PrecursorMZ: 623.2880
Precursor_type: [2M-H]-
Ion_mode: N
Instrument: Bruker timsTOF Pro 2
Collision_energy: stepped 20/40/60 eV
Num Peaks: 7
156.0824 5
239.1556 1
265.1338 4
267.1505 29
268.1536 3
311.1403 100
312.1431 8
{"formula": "C18H20N2O3", "fragments": "311.1403 C18H19N2O3-, 267.1505 C17H19N2O-, 265.1338 C17H17N2O-, 156.0824 C11H10N-", "smiles": "Cc1ccc2nc(C)c(C(=O)N3CCCCC3C(=O)O)cc2c1"}
